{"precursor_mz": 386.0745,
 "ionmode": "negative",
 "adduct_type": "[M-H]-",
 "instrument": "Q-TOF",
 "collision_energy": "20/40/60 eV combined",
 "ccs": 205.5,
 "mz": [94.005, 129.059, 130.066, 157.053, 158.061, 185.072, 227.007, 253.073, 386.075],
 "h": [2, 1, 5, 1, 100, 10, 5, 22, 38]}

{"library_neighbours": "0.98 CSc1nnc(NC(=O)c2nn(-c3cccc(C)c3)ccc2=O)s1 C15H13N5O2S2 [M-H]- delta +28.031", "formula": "C17H17N5O2S2", "fragments": "185.072 C11H9N2O-", "smiles": "CCCSc1nnc(NC(=O)c2nn(-c3cccc(C)c3)ccc2=O)s1", "name": "1-(3-methylphenyl)-4-oxo-N-[5-(propylsulfanyl)-1,3,4-thiadiazol-2-yl]-1,4-dihydropyridazine-3-carboxamide"}
